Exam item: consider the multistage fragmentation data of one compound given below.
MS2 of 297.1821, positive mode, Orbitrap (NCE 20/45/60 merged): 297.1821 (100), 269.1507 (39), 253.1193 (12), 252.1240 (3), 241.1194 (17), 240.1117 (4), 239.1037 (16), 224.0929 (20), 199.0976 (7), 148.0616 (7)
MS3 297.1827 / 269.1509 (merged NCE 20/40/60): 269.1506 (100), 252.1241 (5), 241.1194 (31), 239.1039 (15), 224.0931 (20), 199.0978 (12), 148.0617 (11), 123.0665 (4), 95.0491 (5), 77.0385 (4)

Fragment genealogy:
C16H21N6+, minus C2H4 gives C14H17N6+
adduct: [M+H]+
formula: C16H20N6
smiles: CCN(CC)c1nc(Nc2ccccc2)c2cnn(C)c2n1
